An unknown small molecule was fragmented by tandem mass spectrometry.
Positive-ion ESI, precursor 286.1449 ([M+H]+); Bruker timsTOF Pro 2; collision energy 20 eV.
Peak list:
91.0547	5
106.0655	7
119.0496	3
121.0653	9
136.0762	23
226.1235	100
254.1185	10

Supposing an [M+H]+ ion, M works out to 286.1449 - 1.0073 = 285.1376 Da.
Tolerance 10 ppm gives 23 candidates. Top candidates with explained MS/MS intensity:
C17H19NO3 +4.0 ppm, 100%
C12H20ClN5O +7.0 ppm, 94%
C11H20N5O2P +7.6 ppm, 94%
C12H17F2N5O -8.7 ppm, 94%
C10H16FN7O2 +9.4 ppm, 94%
Best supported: C17H19NO3, mass error +4.0 ppm, RDBE 9.
Proposed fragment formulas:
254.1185 C16H16NO2+, loss of methanol (CH4O)
226.1235 C15H16NO+, loss of C2H4O2
136.0762 C8H10NO+, loss of C9H10O2
121.0653 C8H9O+, loss of C9H11NO2
106.0655 C7H8N+, loss of C10H12O3
Assign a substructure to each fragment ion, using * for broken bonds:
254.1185 *C(C(=O)NCCc1ccccc1O)c1ccccc1
136.0762 *NCCc1ccccc1O
What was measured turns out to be COC(C(=O)NCCc1ccccc1O)c1ccccc1, i.e. C17H19NO3.
